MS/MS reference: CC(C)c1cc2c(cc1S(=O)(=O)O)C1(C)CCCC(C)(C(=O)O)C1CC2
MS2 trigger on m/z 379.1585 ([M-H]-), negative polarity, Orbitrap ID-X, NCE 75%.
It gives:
277.0894: 100.0
79.9568: 29.5
80.9647: 16.3
263.0739: 16.3
363.1263: 6.3
379.1576: 6.0
265.0893: 5.5
250.0665: 4.6
249.0598: 3.1
